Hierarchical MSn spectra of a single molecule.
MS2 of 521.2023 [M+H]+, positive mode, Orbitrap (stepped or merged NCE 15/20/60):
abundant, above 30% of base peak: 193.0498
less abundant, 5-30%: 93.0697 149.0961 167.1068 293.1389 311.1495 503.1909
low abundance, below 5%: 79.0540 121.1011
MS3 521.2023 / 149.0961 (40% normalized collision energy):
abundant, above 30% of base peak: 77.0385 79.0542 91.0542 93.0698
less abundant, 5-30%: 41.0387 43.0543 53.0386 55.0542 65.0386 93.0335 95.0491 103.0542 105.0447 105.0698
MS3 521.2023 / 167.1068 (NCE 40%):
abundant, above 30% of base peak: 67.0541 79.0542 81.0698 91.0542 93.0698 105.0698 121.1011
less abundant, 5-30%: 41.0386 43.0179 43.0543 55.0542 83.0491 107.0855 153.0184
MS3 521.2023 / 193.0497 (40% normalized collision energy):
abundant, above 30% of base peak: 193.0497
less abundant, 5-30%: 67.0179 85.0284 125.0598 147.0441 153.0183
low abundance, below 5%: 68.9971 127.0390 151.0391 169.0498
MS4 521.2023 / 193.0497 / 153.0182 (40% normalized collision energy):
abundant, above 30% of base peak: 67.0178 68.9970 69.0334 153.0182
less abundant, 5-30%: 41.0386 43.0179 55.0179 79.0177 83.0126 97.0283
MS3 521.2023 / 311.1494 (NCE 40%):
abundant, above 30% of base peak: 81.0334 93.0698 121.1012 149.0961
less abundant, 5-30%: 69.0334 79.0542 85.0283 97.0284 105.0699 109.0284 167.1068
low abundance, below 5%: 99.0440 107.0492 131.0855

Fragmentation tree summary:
C26H33O11+, minus C16H20O10 gives C10H13O+
C26H33O11+, minus C16H18O9 gives C10H15O2+
C26H33O11+, minus C16H24O7 gives C10H9O4+, minus C3H4 gives C7H5O4+
C26H33O11+, minus C10H10O5 gives C16H23O6+
Formula: C26H32O11
Smiles: Cc1cc(=O)c2c(O)cc(OC3OC(COC(=O)C4=CCC(C(C)(C)O)CC4)C(O)C(O)C3O)cc2o1
Name: cypellocarpin C
